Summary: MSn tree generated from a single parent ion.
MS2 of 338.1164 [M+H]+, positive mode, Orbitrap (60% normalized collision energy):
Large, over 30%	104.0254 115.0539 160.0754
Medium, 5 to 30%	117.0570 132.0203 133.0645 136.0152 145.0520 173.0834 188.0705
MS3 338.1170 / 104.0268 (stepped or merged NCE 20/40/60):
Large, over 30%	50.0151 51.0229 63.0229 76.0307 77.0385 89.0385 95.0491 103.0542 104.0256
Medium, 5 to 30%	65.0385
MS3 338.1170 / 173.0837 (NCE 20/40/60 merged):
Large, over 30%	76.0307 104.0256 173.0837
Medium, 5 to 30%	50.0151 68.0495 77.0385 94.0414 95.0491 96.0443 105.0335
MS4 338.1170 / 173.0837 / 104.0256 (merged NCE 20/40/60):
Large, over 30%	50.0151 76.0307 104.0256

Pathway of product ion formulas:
C15H20N3O4S+, minus C4H9N2O3S gives C11H11NO+, minus C4H7N gives C7H4O+
What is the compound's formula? C15H19N3O4S
Elucidated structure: NS(=O)(=O)C1CCN(C(=O)c2ccc(C(=O)NC3CC3)cc2)C1
